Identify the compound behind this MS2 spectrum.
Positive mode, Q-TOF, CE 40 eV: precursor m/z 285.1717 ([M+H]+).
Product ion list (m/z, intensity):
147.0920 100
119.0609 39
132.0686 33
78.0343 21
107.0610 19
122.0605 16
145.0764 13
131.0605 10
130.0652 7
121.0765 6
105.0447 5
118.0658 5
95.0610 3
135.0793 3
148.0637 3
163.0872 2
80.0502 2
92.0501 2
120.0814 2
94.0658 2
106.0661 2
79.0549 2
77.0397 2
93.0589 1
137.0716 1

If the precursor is [M+H]+, then M = 285.1717 - 1.0073 = 284.1644 Da.
Note: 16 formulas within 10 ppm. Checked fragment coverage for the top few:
C13H21FN4O2 -1.5 ppm, 90%
C16H20N4O +2.5 ppm, 99%
C9H17FN10 +7.9 ppm, 92%
Most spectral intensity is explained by C16H20N4O; it sits at +2.5 ppm with RDBE 9.
Fragment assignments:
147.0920 C9H11N2+, loss of C7H10N2O
132.0686 C8H8N2+, loss of C8H13N2O
119.0609 C7H7N2+, loss of C9H14N2O
107.0610 C6H7N2+, loss of C10H14N2O
78.0343 C5H4N+, loss of C11H17N3O
Matched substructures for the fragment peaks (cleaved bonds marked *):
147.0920 *C1CCN(c2ccccn2)C1
132.0686 *CCN(C*)c1ccccn1
78.0343 *c1ccccn1
We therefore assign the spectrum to c1cccnc1N1CCC(NCc2cccc(OC)n2)C1, a compound of formula C16H20N4O.
Isomers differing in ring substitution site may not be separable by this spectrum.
